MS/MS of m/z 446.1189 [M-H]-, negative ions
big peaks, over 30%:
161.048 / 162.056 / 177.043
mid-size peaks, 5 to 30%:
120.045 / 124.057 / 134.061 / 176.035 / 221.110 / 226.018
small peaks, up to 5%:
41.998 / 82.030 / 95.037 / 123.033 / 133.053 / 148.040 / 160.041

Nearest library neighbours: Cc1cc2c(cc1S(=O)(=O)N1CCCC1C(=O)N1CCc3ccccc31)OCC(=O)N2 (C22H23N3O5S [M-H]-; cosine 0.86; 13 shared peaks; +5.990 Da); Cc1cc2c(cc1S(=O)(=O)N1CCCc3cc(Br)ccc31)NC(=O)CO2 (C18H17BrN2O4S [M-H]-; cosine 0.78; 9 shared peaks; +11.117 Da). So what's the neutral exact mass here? 447.1264. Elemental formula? C21H22FN3O5S. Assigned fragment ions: 162.056 C9H8NO2-; 161.048 C9H7NO2-; 120.045 C7H6NO-. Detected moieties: amide; lactam; sulfonamide; benzene ring; pyrrolidine; aryl fluoride. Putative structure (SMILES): Cc1ccc(NC(=O)C2CCCN2S(=O)(=O)c2cc3c(cc2C)NC(=O)CO3)cc1F. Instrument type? Orbitrap ID-X. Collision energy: 60% (normalized).
